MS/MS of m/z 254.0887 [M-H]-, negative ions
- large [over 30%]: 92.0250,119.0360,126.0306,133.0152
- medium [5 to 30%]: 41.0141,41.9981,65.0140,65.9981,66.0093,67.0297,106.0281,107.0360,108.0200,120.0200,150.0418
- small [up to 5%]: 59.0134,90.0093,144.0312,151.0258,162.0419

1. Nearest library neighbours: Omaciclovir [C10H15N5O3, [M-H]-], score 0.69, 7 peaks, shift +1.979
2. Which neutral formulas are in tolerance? C9H21NO3S2 (-1.2 ppm), C9H13N5O4 (-3.0 ppm), C9H19ClFN3S (-4.9 ppm); 9 CHNOPSFCl formulas within 5 ppm
3. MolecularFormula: C9H13N5O4
4. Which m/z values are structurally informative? 41.9981 = cyanate
5. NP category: Alkaloids; Pseudoalkaloids
6. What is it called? Ganciclovir
7. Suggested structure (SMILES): Nc1nc(=O)c2ncn(COC(CO)CO)c2[nH]1
8. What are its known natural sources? Homo sapiens, Acremonium persicinum
9. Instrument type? Orbitrap ID-X
10. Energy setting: 60% (normalized)
